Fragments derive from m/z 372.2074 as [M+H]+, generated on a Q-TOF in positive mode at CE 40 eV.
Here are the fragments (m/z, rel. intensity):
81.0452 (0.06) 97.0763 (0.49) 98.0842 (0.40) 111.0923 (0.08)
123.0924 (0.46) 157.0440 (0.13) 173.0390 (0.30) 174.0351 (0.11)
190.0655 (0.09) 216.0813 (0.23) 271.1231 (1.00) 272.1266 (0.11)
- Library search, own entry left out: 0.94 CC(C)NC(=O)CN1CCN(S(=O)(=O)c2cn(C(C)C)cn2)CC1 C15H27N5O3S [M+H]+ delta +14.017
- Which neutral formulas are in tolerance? C16H29N5O3S (+2.7 ppm), C13H31ClFN7S (-8.9 ppm), C12H31ClN7O2P (+9.7 ppm); 49 CHNOPSFCl formulas within 10 ppm
- Anyone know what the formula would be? C16H29N5O3S
- What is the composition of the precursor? C16H30N5O3S+
- Functional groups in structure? amide; tertiary amine; sulfonamide; piperazine; imidazole
- SMILES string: CCN(CC)C(=O)CN1CCN(S(=O)(=O)c2cn(C(C)C)cn2)CC1
